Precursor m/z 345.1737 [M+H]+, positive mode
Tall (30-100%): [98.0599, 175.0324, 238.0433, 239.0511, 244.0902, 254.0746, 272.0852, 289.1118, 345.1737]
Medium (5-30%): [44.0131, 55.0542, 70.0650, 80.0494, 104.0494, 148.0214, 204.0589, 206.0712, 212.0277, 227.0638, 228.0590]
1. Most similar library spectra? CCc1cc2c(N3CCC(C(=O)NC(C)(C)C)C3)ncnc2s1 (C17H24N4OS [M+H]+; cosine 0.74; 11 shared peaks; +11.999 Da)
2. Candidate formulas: C18H24N4OS (-1.9 ppm), C17H28O5S (+2.0 ppm), C10H26ClFN8S (-2.7 ppm), C9H23F2N8O2P (+4.2 ppm); 25 CHNOPSFCl formulas within 5 ppm
3. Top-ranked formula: C18H24N4OS
4. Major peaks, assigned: 289.1118 C14H17N4OS+, 272.0852 C14H14N3OS+, 254.0746 C14H12N3S+, 244.0902 C13H14N3S+, 238.0433 C13H8N3S+, 227.0638 C13H11N2S+, 175.0324 C9H7N2S+, 98.0599 C5H8NO+
5. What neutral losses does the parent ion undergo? C4H8 (butene) to 289.1118
6. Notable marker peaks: 70.0650 = pyrrolinium (proline/pyrrolidine immonium)
7. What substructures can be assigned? amide; pyrrolidine; thiophene; pyrimidine
8. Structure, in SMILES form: CC(C)(C)NC(=O)C1CCN(c2ncnc3sc4c(c23)CCC4)C1
9. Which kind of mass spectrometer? Orbitrap ID-X, MSn scans merged into one pseudo-MS2
10. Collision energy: merged NCE 20/40/60
